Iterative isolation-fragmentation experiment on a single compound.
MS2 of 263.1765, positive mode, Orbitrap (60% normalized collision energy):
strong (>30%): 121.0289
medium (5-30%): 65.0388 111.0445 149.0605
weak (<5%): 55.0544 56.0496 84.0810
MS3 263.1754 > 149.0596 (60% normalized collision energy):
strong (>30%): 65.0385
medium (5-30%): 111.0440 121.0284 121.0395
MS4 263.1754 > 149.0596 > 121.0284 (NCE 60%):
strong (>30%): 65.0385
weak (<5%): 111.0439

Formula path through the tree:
C15H23N2O2+ -(C6H14N2)-> C9H9O2+ -(C2H4)-> C7H5O2+
Ionization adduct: [M+H]+. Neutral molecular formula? C15H22N2O2. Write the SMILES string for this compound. CCOc1ccc(C(=O)N(C)C2CCNCC2)cc1.
